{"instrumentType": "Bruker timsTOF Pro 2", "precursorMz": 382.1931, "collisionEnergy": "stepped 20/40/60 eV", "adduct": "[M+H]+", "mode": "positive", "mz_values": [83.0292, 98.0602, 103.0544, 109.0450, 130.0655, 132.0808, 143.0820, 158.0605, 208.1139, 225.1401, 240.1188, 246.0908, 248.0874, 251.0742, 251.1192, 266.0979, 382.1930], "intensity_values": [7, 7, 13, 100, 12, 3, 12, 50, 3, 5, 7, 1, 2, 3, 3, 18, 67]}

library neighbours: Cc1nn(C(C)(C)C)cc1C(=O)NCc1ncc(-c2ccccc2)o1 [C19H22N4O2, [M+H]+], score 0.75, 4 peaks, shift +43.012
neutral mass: 381.1853
formula: C22H24FN3O2
fragments: 251.1192 C13H16FN2O2+, 225.1401 C12H18FN2O+, 158.0605 C10H8NO+, 143.0820 C6H11N2O2+, 130.0655 C9H8N+, 109.0450 C7H6F+, 103.0544 C8H7+, 98.0602 C5H8NO+
smiles: Cc1ccc2cc(C(=O)NCC3CN(Cc4ccc(F)cc4)CCO3)[nH]c2c1
